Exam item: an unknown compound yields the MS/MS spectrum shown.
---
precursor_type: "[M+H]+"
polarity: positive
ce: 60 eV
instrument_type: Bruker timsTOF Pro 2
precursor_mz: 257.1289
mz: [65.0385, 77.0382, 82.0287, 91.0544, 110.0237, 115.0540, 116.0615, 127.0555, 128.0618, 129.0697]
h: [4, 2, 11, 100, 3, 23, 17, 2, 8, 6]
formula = C15H16N2O2
smiles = C1CC1C(NC(=O)c1cc(C)no1)c1ccccc1
name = N-[cyclopropyl(phenyl)methyl]-3-methyl-1,2-oxazole-5-carboxamide
